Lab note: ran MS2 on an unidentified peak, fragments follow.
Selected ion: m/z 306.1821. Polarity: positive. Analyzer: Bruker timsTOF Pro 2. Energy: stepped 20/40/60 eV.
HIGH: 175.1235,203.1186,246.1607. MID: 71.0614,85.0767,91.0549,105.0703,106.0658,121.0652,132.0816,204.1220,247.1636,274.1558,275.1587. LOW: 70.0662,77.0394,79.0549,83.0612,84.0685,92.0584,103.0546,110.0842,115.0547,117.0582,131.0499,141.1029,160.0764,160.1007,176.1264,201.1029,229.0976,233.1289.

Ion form [M+H]+; neutral M computed as 306.1821 - 1.0073 = 305.1748.
Against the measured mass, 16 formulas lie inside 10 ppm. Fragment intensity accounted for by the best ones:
C16H23N3O3 +2.9 ppm, 91%
C14H20FN7 -5.2 ppm, 80%
C10H24N7O2P +6.3 ppm, 91%
C9H20FN9O2 +7.9 ppm, 94%
Result: C16H23N3O3 (+2.9 ppm, RDBE 7). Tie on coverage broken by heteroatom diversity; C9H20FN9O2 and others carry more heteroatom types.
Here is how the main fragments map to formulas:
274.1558 C15H20N3O2+, loss of methanol (CH4O)
246.1607 C14H20N3O+, loss of C2H4O2
203.1186 C12H15N2O+, loss of C4H9NO2
175.1235 C11H15N2+, loss of C5H9NO3
132.0816 C9H10N+, loss of C7H14N2O3
105.0703 C8H9+, loss of C8H15N3O3
91.0549 C7H7+, loss of C9H17N3O3; benzyl/tropylium
85.0767 C4H9N2+, loss of C12H15NO3
71.0614 C3H7N2+, loss of C13H17NO3
Assign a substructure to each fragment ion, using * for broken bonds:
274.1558 *C(C(=O)N1CCN(C(=O)NCC)CC1)c1ccccc1
203.1186 *C(C(=O)N1CCN(*)CC1)c1ccccc1
91.0549 *C(*)c1ccccc1
85.0767 *N1CCN(*)CC1
Compound: CCNC(=O)N1CCN(C(=O)C(OC)c2ccccc2)CC1; Formula: C16H23N3O3
